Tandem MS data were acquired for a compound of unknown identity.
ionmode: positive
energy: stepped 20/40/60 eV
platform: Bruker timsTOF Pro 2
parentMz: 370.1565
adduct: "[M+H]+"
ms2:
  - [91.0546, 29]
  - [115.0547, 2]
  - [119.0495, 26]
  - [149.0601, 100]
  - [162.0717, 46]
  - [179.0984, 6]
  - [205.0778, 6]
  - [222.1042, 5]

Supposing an [M+H]+ ion, M works out to 370.1565 - 1.0073 = 369.1492 Da.
Of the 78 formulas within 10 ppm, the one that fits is C20H20FN3O3 (+1.0 ppm, RDBE 12).
Breaking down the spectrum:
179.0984 C10H12FN2+, loss of C10H9NO3
162.0717 C10H9FN+, loss of C10H12N2O3
149.0601 C9H9O2+, loss of C11H12FN3O
119.0495 C8H7O+, loss of C12H14FN3O2
91.0546 C7H7+, loss of C13H14FN3O3; benzyl/tropylium
Rough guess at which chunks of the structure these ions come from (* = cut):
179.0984 *NCCc1c[nH]c2ccc(F)cc12
162.0717 *CCc1c[nH]c2ccc(F)cc12
149.0601 *C(C)c1ccc2c(c1)OCO2
We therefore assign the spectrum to CC(NC(=O)NCCc1c[nH]c2ccc(F)cc12)c1ccc2c(c1)OCO2, a compound of formula C20H20FN3O3.
